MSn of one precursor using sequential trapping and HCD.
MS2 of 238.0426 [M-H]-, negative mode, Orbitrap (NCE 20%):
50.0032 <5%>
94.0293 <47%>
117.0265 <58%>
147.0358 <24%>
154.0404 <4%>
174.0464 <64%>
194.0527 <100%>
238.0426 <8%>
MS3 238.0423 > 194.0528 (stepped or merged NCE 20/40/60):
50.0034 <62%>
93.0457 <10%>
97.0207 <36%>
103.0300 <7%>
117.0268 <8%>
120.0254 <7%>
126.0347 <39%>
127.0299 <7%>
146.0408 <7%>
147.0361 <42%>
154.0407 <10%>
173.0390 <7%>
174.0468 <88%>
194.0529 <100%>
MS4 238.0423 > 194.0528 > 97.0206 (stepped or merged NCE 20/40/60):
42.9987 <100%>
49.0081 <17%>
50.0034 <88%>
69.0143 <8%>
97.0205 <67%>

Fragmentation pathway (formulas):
C10H6F2N3O2- -(CO2)-> C9H6F2N3- -(C5H4FN)-> C4H2FN2-
Molecular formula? C10H7F2N3O2. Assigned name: 5-(difluoromethyl)-1-(pyridin-4-yl)-1H-pyrazole-4-carboxylic acid. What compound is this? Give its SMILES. O=C(O)c1cnn(-c2ccncc2)c1C(F)F.
